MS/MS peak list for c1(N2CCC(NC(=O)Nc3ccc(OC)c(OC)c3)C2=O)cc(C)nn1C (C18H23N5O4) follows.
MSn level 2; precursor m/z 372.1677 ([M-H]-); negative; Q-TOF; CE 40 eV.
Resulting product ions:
strong (>30%): 122.0251 137.0482 149.0121 164.0349 297.0961
medium (5-30%): 136.0879 176.0348 190.0747 299.1124 312.1203 342.1215
weak (<5%): 82.0287 94.0299 110.0713 132.0571 152.0706 163.1006 175.0524 176.0799 189.0442
